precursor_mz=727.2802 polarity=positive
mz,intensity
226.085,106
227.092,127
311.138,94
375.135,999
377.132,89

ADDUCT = [2M+Na]+
NEUTRAL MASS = 352.1457
FORMULA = C17H24N2O4S
FRAGMENTS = 375.135 C17H24N2NaO4S+; 226.085 C12H13NNaO2+
SMILES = COc1ccc(CN2CC(C(=O)NC(C)CS(C)=O)CC2=O)cc1
NAME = N-(1-methanesulfinylpropan-2-yl)-1-[(4-methoxyphenyl)methyl]-5-oxopyrrolidine-3-carboxamide
INSTRUMENT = Bruker timsTOF Pro 2
COLLISION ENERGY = stepped 20/40/60 eV
CCS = 257.9
